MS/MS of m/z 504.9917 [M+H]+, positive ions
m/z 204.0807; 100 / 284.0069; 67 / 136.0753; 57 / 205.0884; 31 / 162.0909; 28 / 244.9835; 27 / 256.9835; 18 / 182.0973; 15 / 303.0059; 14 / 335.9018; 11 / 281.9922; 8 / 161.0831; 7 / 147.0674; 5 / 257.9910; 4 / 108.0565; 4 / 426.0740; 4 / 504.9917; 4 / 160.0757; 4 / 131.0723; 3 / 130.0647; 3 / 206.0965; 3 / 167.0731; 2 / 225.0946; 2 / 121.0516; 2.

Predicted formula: C22H19Br2FN2O
Candidate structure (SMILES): COc1cccc(NCC(F)Cn2c3ccc(Br)cc3c3cc(Br)ccc32)c1
Name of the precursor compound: P7C3-A20
Instrument: Orbitrap ID-X
Which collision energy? NCE 20/30/60 merged
